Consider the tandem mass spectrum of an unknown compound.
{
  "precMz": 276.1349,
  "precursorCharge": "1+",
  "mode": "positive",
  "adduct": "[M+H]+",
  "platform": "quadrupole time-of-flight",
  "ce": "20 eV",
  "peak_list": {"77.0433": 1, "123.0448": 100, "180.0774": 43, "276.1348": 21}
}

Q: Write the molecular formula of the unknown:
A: C14H17N3O3
Q: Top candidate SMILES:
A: c1(C2CCN(C(=O)c3oc(C)cc3C)C2)nc(C)no1
